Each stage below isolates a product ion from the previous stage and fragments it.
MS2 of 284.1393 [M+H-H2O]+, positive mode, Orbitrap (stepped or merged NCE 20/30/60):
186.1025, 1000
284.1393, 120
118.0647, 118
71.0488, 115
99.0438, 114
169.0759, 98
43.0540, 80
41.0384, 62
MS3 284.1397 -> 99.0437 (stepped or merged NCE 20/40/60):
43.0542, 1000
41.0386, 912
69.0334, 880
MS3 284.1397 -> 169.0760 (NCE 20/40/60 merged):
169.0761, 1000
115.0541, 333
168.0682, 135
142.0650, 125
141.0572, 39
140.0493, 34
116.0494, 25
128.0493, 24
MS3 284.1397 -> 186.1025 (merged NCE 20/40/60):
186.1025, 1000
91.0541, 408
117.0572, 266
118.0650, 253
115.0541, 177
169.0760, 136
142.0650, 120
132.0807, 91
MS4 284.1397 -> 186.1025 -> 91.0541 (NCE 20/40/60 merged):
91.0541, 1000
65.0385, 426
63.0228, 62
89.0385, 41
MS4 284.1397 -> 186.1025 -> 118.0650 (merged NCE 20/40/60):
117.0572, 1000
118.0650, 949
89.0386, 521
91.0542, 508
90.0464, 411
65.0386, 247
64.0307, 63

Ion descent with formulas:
C16H18N3O2+ -(C11H11N3)-> C5H7O2+
C16H18N3O2+ -(C5H9NO2)-> C11H9N2+
C16H18N3O2+ -(C5H6O2)-> C11H12N3+ -(C4H5N3)-> C7H7+
C16H18N3O2+ -(C5H6O2)-> C11H12N3+ -(C3H4N2)-> C8H8N+
1. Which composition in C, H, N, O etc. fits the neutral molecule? C16H19N3O3
2. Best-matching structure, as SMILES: O=C(NCC(O)c1ccc(-n2cccn2)cc1)C1CCOC1
